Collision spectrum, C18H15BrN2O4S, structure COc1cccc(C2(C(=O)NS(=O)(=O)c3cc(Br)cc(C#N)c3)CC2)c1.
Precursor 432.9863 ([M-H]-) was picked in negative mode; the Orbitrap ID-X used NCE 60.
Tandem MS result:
# large [above 30% of base peak]
78.9186 [Br-]; 195.9402
# medium [5-30%]
41.9982 [CNO-]; 161.0608 [C10H9O2-]; 174.0557 [C10H8NO2-]; 179.9453 [C7H3BrN-]; 194.9562
# small [below 5%]
115.0302
